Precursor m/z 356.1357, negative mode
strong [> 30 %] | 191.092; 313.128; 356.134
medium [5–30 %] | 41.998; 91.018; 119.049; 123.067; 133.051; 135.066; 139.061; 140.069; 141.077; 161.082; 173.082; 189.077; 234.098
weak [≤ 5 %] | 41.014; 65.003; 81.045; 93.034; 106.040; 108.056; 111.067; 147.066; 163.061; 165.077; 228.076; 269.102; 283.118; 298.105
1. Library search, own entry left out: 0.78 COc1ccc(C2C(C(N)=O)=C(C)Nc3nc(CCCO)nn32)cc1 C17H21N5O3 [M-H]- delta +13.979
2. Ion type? [M-H]-
3. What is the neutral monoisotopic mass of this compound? 357.1437
4. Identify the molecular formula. C17H19N5O4
5. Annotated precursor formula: C17H18N5O4-
6. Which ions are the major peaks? 313.128 C16H17N4O3-, 191.092 C9H11N4O-, 91.018 C6H3O-
7. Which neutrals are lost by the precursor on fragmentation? CHNO (isocyanic acid) to 313.128
8. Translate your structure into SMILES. CC1=C(C(N)=O)C(c2ccc3c(c2)OCO3)n2nc(CCCO)nc2N1
9. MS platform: Orbitrap ID-X
10. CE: merged NCE 20/30/60
